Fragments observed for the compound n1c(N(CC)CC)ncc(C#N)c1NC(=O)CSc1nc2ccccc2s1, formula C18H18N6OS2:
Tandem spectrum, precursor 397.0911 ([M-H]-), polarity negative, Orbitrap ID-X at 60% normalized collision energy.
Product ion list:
165.979 100 C7H4NS2-
134.007 28 C7H4NS-
162.079 18 C7H8N5-
190.110 9 C9H12N5-
92.026 6
323.109 4
295.078 3
149.018 3
57.976 2 CNS-
179.040 2
